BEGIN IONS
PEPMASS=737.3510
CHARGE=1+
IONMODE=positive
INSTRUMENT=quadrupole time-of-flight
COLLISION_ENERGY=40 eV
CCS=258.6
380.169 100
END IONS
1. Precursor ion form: [2M+Na]+
2. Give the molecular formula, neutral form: C18H23N5O3
3. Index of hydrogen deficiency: 10
